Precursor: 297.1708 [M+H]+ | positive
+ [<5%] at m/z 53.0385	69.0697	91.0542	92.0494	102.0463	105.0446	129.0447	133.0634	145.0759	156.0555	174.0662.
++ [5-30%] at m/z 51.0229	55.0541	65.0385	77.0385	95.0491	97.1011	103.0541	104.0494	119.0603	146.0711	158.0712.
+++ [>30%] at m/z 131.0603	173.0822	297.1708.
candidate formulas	C13H25FO6 (0.0 ppm), C17H20N4O (-0.6 ppm), C9H24N6O3S (+1.6 ppm), C14H21FN4O2 (-4.5 ppm); 11 CHNOPSFCl formulas within 5 ppm
formula	C17H20N4O
precursor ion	C17H21N4O+
fragments	173.0822 C9H9N4+, 131.0603 C8H7N2+, 77.0385 C6H5+
diagnostic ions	91.0542 = benzyl/tropylium; 77.0385 = phenyl
smiles	CC1(C)CCCC1c1nc(Cc2ccc3cn[nH]c3c2)no1
instrument	Orbitrap ID-X, MSn scans merged into one pseudo-MS2
collision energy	NCE 20/40/45/60 merged
